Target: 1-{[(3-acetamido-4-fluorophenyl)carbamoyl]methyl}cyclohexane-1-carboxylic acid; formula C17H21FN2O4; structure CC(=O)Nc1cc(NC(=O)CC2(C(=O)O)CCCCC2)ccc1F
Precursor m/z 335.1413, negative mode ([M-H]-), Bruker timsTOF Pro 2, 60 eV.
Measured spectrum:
[
- 125.0523 = 100
- 104.0376 = 62
- 147.0563 = 32
- 132.0334 = 15
- 167.0627 = 11
- 166.0867 = 11
- 105.0452 = 11
- 84.0254 = 7
- 146.0480 = 3
- 106.0295 = 3
- 78.0348 = 2
]
